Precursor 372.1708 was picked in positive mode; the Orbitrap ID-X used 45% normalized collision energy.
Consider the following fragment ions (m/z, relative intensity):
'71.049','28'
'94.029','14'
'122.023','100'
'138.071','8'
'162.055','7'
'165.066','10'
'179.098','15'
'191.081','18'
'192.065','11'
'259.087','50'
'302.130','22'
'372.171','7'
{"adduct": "[M+H]+", "formula": "C20H22FN3O3", "smiles": "O=C(c1ccnc(OC2CCOC2)c1)N1CCN(c2ccc(F)cc2)CC1"}
